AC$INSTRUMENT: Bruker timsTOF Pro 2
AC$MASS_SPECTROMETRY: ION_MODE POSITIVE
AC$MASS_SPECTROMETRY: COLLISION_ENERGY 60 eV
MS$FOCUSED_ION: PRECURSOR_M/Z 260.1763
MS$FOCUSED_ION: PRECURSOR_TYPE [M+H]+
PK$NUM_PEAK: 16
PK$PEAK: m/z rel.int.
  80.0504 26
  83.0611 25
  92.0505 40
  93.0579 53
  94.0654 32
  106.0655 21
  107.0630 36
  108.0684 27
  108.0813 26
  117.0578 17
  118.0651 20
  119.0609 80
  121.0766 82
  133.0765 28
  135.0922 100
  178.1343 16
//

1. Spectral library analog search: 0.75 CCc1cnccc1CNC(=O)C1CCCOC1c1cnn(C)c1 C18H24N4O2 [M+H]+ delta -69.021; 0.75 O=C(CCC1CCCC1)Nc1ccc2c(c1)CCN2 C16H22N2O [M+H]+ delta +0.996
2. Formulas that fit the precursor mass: C15H21N3O (+2.2 ppm), C12H22FN3O2 (-2.2 ppm), C13H26NO2P (-4.2 ppm), C14H26ClNO (-4.9 ppm), C8H18FN9 (+8.1 ppm); 6 CHNOPSFCl formulas within 10 ppm
3. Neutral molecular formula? C15H21N3O
4. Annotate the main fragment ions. 135.0922 C8H11N2+, 133.0765 C8H9N2+, 121.0766 C7H9N2+, 119.0609 C7H7N2+, 108.0684 C6H8N2+, 94.0654 C6H8N+, 93.0579 C6H7N+, 92.0505 C6H6N+
5. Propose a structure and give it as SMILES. Cc1ccncc1N1CCN(C(=O)C2CCC2)CC1
